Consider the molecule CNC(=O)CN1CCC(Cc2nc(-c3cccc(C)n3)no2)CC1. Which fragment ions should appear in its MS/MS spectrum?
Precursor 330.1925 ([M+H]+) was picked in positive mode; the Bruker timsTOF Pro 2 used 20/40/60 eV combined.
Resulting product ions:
LARGE (>30%) at m/z 330.1931, 271.1558.
MEDIUM (5-30%) at m/z 134.0723, 92.0506, 228.1142, 153.1032, 96.0818, 110.0973, 94.0664.
SMALL (<5%) at m/z 146.0724, 138.0925, 199.0875, 197.1290.
CCS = 252.7
